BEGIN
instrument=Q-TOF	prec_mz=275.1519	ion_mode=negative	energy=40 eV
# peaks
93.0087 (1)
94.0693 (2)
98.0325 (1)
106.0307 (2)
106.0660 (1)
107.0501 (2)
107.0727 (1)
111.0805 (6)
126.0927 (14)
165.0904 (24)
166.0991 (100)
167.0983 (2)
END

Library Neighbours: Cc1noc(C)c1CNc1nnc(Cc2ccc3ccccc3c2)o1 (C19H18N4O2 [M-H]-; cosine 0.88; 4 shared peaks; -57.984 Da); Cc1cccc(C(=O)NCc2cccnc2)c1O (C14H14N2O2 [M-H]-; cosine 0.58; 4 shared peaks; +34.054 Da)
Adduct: [M-H]-
Formula: C14H20N4O2
Fragments: 166.0991 C8H12N3O-
Smiles: Cc1noc(C)c1CNc1nnc(CC2CCCC2)o1
